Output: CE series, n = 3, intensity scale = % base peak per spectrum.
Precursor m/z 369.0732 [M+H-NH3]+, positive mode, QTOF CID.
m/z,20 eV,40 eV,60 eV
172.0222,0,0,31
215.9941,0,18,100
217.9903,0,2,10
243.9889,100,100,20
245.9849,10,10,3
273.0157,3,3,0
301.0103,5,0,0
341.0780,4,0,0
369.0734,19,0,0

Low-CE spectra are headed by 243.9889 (C12H6NOS2+); high-CE spectra are headed by 215.9941 (C11H6NS2+).
Empirical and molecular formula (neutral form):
C19H19N3O2S2
Candidate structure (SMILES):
NC(=O)CN(C(=O)c1ccc(-c2nc3ccccc3s2)s1)C1CCCC1
